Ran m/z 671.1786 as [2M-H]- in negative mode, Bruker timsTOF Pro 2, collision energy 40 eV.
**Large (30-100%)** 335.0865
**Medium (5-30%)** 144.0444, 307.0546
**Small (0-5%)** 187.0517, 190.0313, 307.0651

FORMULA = C19H16N2O2S
FRAGMENTS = 307.0546 C17H11N2O2S-; 187.0517 C10H7N2O2-
SMILES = C1CC(NC(=O)c2cc3ccccc3c(=O)[nH]2)c2ccccc2S1
